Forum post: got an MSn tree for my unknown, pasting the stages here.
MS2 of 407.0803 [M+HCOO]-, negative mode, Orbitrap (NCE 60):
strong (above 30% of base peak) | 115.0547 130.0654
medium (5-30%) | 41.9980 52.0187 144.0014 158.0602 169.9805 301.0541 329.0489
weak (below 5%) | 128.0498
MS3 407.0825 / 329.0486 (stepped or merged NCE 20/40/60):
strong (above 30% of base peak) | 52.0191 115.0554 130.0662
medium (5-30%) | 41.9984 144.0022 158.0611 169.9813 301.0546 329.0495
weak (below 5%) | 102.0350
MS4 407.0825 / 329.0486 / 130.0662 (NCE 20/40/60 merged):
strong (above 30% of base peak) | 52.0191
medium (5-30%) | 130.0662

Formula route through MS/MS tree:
C19H17ClFN2O5-, minus C2H6O3 gives C17H11ClFN2O2-, minus C8H3ClFNO2 gives C9H8N-
Candidate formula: C18H16ClFN2O3. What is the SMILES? COC(=O)N1CCc2ccccc2C1C(=O)Nc1ccc(F)c(Cl)c1.
